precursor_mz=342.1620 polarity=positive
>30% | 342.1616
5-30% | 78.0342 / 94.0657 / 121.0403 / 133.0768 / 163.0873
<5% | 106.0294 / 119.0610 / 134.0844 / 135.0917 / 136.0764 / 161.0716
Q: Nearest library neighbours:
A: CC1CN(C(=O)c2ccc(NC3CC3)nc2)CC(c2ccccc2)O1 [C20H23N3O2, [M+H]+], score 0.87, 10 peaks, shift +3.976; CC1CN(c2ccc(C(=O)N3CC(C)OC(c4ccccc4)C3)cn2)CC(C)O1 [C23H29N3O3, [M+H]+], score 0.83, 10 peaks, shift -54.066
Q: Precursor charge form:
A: [M+H]+
Q: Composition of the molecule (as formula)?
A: C19H20FN3O2
Q: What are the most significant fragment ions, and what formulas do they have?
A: 134.0844 C8H10N2+; 78.0342 C5H4N+
Q: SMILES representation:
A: O=C(c1ccc(NC2CC2)nc1)N1CCOC(c2ccc(F)cc2)C1
Q: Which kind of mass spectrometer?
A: Bruker timsTOF Pro 2
Q: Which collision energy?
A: stepped 20/40/60 eV
Q: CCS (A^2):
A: 187.3
